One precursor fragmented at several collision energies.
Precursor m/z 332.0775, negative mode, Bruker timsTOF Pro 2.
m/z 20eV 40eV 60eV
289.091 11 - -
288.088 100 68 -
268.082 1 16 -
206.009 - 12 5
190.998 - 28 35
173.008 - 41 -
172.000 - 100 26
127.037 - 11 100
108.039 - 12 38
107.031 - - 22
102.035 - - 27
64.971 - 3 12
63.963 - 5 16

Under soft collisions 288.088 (C13H16F2NO2S-) leads; under hard collisions 127.037 (C7H5F2-) leads.
Determine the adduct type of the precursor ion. [M-H]-. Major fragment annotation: 288.088 C13H16F2NO2S-, 206.009 C7H6F2NO2S-, 190.998 C7H5F2O2S-, 173.008 C7H6FO2S-, 172.000 C7H5FO2S-, 127.037 C7H5F2-, 64.971 HO2S-, 63.963 O2S-. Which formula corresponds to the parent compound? C14H17F2NO4S. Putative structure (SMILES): O=C(O)CC1CCCCN1S(=O)(=O)c1cccc(C(F)F)c1.
